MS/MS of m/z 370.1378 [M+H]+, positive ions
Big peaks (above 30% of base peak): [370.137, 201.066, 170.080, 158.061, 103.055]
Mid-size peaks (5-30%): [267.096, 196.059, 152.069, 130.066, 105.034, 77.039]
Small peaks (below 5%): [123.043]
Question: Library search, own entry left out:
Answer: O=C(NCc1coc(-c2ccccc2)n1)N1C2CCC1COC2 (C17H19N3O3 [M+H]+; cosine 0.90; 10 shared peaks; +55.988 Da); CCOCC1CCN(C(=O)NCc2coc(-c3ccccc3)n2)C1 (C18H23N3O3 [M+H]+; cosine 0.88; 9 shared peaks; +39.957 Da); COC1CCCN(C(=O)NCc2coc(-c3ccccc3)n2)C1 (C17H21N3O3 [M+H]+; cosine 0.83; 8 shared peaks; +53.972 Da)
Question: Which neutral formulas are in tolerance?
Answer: C17H18F3N3O3 (+1.3 ppm), C15H20F5N3S (+1.9 ppm), C21H21FNO2P (+3.1 ppm), C10H15F4N9O2 (+5.5 ppm), C14H22F3N3O3S (-7.8 ppm); 94 CHNOPSFCl formulas within 10 ppm
Question: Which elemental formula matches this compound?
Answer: C17H18F3N3O3
Question: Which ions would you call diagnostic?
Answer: 77.039 = phenyl
Question: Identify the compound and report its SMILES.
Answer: O=C(NCc1coc(-c2ccccc2)n1)N1CC(CO)C(C(F)(F)F)C1
Question: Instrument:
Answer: Bruker timsTOF Pro 2
Question: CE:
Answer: 20/40/60 eV combined
Question: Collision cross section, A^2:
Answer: 183.8
